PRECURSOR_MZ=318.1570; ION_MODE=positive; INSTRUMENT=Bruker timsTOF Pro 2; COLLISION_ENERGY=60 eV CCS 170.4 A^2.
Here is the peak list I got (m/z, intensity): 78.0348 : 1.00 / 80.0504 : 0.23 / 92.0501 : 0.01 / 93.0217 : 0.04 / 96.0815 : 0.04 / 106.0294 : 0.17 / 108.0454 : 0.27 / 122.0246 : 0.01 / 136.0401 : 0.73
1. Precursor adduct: [M+H]+
2. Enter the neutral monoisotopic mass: 317.1488
3. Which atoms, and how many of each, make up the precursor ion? C15H20N5O3+
4. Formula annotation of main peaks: 136.0401 C7H6NO2+; 108.0454 C6H6NO+; 106.0294 C6H4NO+; 80.0504 C5H6N+; 78.0348 C5H4N+
5. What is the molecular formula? C15H19N5O3
6. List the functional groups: amide, alcohol, methoxy, pyridine, piperidine
7. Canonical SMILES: COc1ncccc1C(=O)N1CCCC(O)(Cn2ccnn2)C1
